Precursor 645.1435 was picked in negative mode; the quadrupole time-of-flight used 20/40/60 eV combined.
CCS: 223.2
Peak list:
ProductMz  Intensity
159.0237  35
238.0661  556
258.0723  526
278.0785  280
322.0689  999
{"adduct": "[2M-H]-", "formula": "C11H15F2N3O4S"}
